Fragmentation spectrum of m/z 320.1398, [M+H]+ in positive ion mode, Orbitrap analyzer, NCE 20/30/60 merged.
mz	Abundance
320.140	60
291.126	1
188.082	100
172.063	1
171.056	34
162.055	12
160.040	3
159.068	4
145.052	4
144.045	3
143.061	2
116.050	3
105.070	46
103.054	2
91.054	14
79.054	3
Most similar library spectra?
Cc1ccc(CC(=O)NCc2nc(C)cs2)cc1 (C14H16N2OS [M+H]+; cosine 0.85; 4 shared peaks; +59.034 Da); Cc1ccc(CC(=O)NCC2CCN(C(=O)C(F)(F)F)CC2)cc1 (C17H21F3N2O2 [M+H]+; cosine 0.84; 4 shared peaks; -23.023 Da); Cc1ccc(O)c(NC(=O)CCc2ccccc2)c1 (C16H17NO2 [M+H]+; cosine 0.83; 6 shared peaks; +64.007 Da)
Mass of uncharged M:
319.1321
Predicted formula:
C19H17N3O2
Note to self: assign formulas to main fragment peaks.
188.082 C10H10N3O+; 171.056 C10H7N2O+; 159.068 C10H9NO+; 145.052 C9H7NO+; 144.045 C9H6NO+; 105.070 C8H9+; 91.054 C7H7+
SMILES:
c1(CCC(=O)NN=Cc2ccc3cccc(O)c3n2)ccccc1
Assigned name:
N'-((8-Hydroxy-2-quinolinyl)methylene)-3-phenylpropanohydrazide
